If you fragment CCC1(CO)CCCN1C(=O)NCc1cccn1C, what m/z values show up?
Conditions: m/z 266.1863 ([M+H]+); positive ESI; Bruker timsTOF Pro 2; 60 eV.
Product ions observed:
m/z 156.104   27; 112.113   283 (C7H14N+); 97.089   28 (C6H11N+); 96.081   50 (C6H10N+); 95.086   27 (C7H11+); 94.066   1000 (C6H8N+); 93.058   149 (C6H7N+); 92.050   38 (C6H6N+); 84.081   173 (C5H10N+); 83.074   84 (C5H9N+); 82.066   124 (C5H8N+); 78.035   60 (C5H4N+); 70.066   41 (C4H8N+); 67.054   40 (C5H7+).
Collision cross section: 165.9
